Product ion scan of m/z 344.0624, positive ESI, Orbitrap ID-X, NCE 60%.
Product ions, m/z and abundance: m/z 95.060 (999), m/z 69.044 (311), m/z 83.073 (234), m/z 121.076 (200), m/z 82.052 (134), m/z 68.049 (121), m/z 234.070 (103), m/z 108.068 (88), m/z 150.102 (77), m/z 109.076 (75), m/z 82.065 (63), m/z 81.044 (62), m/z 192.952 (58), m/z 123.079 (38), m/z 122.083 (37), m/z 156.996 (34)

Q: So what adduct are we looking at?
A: [M+H]+
Q: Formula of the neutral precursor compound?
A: C14H15ClFN3O2S
Q: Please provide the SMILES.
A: O=S(=O)(c1cc(Cl)ccc1F)N1CCCC(c2ncc[nH]2)C1
